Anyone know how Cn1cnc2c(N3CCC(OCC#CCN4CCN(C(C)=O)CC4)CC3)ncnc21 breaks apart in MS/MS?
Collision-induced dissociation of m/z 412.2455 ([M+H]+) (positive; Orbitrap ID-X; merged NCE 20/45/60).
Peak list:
150.0771 3
162.0771 95
188.0928 33
216.1243 75
412.2450 100
